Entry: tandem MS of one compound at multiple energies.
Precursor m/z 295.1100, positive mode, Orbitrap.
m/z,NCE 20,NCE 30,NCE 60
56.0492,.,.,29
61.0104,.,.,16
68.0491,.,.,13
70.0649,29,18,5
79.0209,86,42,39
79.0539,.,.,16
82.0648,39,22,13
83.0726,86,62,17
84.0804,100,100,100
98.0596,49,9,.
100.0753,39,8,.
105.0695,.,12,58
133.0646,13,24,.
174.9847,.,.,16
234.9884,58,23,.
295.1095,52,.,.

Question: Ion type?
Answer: [M+H-H2O]+
Question: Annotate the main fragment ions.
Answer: 133.0646 C9H9O+; 105.0695 C8H9+; 84.0804 C5H10N+; 83.0726 C5H9N+; 82.0648 C5H8N+; 79.0539 C6H7+; 70.0649 C4H8N+; 68.0491 C4H6N+
Question: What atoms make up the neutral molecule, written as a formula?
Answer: C14H20N2O4S
Question: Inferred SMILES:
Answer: O=C(O)c1cccc(CCNS(=O)(=O)N2CCCCC2)c1
